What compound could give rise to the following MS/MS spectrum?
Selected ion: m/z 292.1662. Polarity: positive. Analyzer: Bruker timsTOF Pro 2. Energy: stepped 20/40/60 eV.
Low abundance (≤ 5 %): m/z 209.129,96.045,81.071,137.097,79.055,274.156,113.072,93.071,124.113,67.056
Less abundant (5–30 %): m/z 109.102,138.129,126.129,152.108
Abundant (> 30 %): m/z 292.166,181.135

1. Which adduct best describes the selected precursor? [M+H]+
2. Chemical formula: C15H21N3O3
3. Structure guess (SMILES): CCC1CCC2(CC1)NC(=O)N(Cc1cc(C)on1)C2=O
